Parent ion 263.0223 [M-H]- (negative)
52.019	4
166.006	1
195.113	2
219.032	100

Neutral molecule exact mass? 264.0302
Candidate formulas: C8H13ClF3O2P (+0.7 ppm), C12H9ClN2O3 (-2.2 ppm), C12H12Cl2F2 (+4.4 ppm); 19 CHNOPSFCl formulas within 5 ppm
Formula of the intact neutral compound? C12H9ClN2O3
Note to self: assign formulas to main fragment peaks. 219.032 C11H8ClN2O-
What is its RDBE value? 9
Present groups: carboxylic acid; benzene ring; aryl chloride
Report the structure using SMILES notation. Cc1ccc(-n2nc(C(=O)O)ccc2=O)cc1Cl
MS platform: Orbitrap ID-X
Collision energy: NCE 15%
